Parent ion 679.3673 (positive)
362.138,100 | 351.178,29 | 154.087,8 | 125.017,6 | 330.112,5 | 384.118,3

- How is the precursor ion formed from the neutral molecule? [2M+Na]+
- Give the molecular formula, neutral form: C18H24N4O2
- double_bond_equivalents: 9
- Substructure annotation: alcohol, urea, benzene ring, pyrazole
- Compound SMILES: Cc1ccc(C)c(-n2ncc(NC(=O)NC3(CO)CCC3)c2C)c1
- Instrument: Bruker timsTOF Pro 2
- Collision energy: 20/40/60 eV combined
- CCS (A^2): 272.9
